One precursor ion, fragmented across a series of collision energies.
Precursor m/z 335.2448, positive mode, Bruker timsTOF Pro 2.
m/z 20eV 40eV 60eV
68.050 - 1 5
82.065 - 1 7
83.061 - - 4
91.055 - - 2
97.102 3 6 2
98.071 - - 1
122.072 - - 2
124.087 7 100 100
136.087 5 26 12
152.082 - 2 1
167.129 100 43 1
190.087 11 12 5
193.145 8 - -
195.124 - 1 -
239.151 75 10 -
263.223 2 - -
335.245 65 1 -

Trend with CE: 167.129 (C8H15N4+) dominant early, 124.087 (C6H10N3+) dominant late.
1. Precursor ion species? [M+H]+
2. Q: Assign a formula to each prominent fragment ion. 239.151 C11H19N4O2+; 167.129 C8H15N4+; 136.087 C7H10N3+; 124.087 C6H10N3+
3. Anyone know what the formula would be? C18H30N4O2
4. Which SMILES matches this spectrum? CC(OC1CCCCCC1)C(=O)N(C)Cc1nnc(C2CC2)n1C
